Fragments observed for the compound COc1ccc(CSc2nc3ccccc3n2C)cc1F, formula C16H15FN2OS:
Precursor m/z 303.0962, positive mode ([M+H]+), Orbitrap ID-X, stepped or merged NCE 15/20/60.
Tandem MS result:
peaks = [(77.0381,6),(95.0487,3),(105.0330,8),(109.0443,2),(139.0552,100),(303.0969,4)]
